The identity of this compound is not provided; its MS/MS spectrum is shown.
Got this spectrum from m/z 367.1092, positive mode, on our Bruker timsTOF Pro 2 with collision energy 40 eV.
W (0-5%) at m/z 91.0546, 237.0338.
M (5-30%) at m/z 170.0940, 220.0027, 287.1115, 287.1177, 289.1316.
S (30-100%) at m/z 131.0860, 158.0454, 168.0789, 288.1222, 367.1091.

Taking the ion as [M+Na]+, the neutral mass is 367.1092 - 22.9892 = 344.1200 Da.
Taking C18H20N2O3S from the 82 candidates at 10 ppm (+1.5 ppm error, RDBE 10).
Main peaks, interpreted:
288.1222 C17H17N2NaO+, loss of CH3O2S
170.0940 C10H13NNa+, loss of C8H7NO3S
168.0789 C10H11NNa+, loss of C8H9NO3S
158.0454 C7H7N2NaO+, loss of C11H13O2S
131.0860 C10H11+, loss of C8H9N2NaO3S
Annotation: CS(=O)(=O)Nc1ccccc1C(=O)NC1CCCc2ccccc21, C18H20N2O3S
